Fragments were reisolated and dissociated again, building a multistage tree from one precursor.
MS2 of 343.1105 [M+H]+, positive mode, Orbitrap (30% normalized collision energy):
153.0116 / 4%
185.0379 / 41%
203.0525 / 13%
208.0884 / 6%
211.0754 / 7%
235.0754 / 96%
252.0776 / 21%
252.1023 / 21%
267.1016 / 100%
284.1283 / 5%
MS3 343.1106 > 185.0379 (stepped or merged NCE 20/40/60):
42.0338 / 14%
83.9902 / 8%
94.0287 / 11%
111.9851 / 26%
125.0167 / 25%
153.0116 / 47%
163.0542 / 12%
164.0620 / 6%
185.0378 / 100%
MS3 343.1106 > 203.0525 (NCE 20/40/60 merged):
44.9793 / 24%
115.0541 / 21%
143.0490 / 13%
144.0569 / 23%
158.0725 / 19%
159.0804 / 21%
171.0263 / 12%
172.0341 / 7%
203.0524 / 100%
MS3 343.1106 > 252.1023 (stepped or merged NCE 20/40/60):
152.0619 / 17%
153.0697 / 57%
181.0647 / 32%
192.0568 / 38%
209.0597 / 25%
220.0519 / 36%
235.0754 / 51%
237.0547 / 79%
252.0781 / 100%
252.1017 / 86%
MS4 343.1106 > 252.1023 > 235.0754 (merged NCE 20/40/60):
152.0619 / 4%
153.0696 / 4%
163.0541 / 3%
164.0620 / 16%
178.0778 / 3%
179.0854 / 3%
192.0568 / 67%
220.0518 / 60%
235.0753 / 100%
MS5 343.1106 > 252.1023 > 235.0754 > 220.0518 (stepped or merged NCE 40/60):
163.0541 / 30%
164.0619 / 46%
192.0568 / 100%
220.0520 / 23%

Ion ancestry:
C18H19N2O3S+ -(C11H10O)-> C7H9N2O2S+
C18H19N2O3S+ -(C2H5NOS)-> C16H14NO2+ -(H3N)-> C16H11O2+ -(CH3)-> C15H8O2+
- Elemental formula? C18H18N2O3S
- Structure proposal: COC(=O)C1=C(C)NC(=S)NC1c1ccc(OC)c2ccccc12
